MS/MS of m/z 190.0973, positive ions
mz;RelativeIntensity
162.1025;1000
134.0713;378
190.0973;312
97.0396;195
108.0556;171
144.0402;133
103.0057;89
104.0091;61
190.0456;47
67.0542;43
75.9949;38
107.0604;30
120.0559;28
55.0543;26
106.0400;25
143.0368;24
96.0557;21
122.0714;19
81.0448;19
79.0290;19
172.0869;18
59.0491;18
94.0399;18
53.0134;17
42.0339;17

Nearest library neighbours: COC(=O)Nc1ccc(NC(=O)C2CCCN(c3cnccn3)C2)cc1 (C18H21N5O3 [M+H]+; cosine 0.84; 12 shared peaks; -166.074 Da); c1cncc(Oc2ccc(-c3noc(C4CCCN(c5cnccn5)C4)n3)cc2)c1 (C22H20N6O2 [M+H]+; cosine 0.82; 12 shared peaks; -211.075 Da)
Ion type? [M+H-H2O]+
Monoisotopic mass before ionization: 207.1008
Possible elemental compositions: C10H13N3O2 (-0.9 ppm), C5H14ClN7 (+3.2 ppm)
Chemical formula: C10H13N3O2
What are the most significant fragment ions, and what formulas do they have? 162.1025 C9H12N3+; 134.0713 C7H8N3+; 108.0556 C5H6N3+
Total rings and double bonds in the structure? 6
Functional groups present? carboxylic acid, piperidine, pyrimidine
Resolved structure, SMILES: O=C(O)C1CCCN(c2ncccn2)C1
Instrument: Orbitrap ID-X, MSn scans merged into one pseudo-MS2
Energy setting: NCE 20/30/40/60 merged
